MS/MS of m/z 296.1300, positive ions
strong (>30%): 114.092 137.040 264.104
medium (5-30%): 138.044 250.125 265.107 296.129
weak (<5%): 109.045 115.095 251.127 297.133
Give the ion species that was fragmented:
[M+H]+
Computed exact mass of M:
295.1220
Proposed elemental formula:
C15H18FNO4
Peak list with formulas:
264.104 C14H15FNO3+; 250.125 C14H17FNO2+; 137.040 C8H6FO+; 114.092 C6H12NO+
Determine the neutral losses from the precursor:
CH4O (methanol) to 264.104; CH2O2 (formic acid (or H2O + CO)) to 250.125
Fingerprint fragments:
109.045 = fluorobenzyl
Give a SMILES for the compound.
COCC1(C(=O)O)CCCN1C(=O)c1cccc(F)c1C
Which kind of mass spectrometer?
Bruker timsTOF Pro 2
Which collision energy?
20 eV
Collision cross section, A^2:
159.8
